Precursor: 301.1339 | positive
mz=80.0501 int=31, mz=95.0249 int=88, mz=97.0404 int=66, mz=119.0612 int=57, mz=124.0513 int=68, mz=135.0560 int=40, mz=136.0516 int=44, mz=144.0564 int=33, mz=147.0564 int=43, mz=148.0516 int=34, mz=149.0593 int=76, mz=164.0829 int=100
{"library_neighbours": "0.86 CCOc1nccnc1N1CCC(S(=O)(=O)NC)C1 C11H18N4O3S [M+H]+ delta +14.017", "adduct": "[M+H]+", "neutral_mass": "300.1256", "formula": "C12H20N4O3S", "precursor_ion": "C12H21N4O3S+", "fragments": "164.0829 C8H10N3O+; 147.0564 C8H7N2O+; 136.0516 C6H6N3O+; 135.0560 C7H7N2O+; 124.0513 C5H6N3O+; 119.0612 C7H7N2+; 97.0404 C4H5N2O+; 95.0249 C4H3N2O+", "smiles": "CCNS(=O)(=O)C1CCN(c2nccnc2OCC)C1", "instrument": "Bruker timsTOF Pro 2", "collision_energy": "60 eV", "ccs": "164.6"}
